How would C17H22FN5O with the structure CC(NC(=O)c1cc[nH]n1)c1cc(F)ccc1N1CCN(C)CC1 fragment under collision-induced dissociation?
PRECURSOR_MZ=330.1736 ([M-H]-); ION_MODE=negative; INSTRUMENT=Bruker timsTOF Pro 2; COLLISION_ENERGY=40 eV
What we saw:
Major [over 30%]: [67.0309 / 110.0376 [C4H4N3O-] / 124.0561 [C7H7FN-] / 136.0532 [C6H6N3O-] / 193.1147 [C11H14FN2-] / 247.1130 [C13H14FN3O-] / 330.1740 [C17H21FN5O-]]
Moderate [5 to 30%]: [95.0305 [C6H4F-] / 213.0591 [C11H6FN4-] / 243.0701 [C12H8FN4O-] / 259.1022 [C13H12FN4O-] / 292.1572 [C17H18N5-]]
Collision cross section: 180.7
